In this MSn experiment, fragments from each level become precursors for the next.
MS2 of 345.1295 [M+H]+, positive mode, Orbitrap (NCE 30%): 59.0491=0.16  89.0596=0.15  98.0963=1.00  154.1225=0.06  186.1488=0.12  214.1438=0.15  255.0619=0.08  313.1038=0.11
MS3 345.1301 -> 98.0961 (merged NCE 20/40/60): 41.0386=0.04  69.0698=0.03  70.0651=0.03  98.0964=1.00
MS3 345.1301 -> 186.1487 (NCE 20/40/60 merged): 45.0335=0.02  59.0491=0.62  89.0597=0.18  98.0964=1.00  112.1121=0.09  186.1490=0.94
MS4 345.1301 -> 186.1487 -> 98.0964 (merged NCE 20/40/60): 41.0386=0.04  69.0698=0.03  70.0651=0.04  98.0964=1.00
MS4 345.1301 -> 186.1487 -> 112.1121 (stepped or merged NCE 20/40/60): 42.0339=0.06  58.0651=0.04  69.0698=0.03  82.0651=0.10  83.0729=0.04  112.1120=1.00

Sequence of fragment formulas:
C15H25N2O3S2+ -(C9H13NO3S2)-> C6H12N+
C15H25N2O3S2+ -(C5H5NOS2)-> C10H20NO2+ -(C4H8O2)-> C6H12N+
C15H25N2O3S2+ -(C5H5NOS2)-> C10H20NO2+ -(C3H6O2)-> C7H14N+
- Deduce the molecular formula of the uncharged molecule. C15H24N2O3S2
- Which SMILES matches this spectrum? COCC(OC)C(=O)N1CCC(CSc2nc(C)cs2)CC1
